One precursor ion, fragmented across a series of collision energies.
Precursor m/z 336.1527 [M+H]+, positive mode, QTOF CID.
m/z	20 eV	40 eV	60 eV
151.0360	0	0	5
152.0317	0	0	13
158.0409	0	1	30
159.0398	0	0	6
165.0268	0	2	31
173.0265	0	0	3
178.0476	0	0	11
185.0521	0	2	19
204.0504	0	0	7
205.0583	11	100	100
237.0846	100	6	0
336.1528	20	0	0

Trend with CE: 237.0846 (C12H11F2N2O+) dominant early, 205.0583 (C11H7F2N2+) dominant late.
formula	C17H19F2N3O2
smiles	COC1CC(C(=O)N2CCCC2)N(c2c(F)cc(C#N)cc2F)C1
